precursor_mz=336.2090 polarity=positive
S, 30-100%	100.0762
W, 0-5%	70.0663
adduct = [M+H]+
candidate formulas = C19H30NO2P (+0.9 ppm), C18H26FN3O2 (+2.4 ppm), C13H26F5N3O (+6.3 ppm), C11H23F2N9O (+7.0 ppm), C16H25F4N3 (+9.7 ppm); 22 CHNOPSFCl formulas within 10 ppm
formula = C18H26FN3O2
smiles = C1COCCN1CC(=O)N1CCN(CCc2ccccc2F)CC1
instrument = Bruker timsTOF Pro 2
collision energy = 40 eV
ccs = 185.8
